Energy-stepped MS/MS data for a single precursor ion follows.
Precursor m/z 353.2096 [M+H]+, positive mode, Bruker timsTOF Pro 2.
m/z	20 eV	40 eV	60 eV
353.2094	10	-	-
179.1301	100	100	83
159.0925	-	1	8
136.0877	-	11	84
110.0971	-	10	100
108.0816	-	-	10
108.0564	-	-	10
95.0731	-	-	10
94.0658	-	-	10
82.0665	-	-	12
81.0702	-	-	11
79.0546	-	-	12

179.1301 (C9H15N4+) is most intense at low collision energy but is overtaken by 110.0971 (C7H12N+) at high collision energy.
- Assign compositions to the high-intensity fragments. 179.1301 C9H15N4+, 136.0877 C7H10N3+, 110.0971 C7H12N+, 108.0816 C7H10N+, 108.0564 C5H6N3+, 82.0665 C5H8N+, 81.0702 C6H9+, 79.0546 C6H7+
- Formula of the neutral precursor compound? C19H24N6O
- Give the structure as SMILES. CCc1ccc(-c2noc(CN3CCCC(Cn4cncn4)C3)n2)cc1
- Proper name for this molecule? 1-{[3-(4-ethylphenyl)-1,2,4-oxadiazol-5-yl]methyl}-3-[(1H-1,2,4-triazol-1-yl)methyl]piperidine
